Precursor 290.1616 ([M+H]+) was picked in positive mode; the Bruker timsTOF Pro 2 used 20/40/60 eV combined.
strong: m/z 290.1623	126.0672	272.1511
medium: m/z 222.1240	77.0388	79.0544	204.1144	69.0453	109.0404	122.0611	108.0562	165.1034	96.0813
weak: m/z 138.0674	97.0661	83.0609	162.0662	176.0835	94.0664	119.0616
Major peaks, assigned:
272.1511 C14H18N5O+, 222.1240 C11H16N3O2+, 126.0672 C5H8N3O+, 79.0544 C6H7+, 77.0388 C6H5+
What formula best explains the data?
C14H19N5O2
Structure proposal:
Cc1cc(=O)[nH]c(NC2CC(Cn3cccn3)CC2O)n1
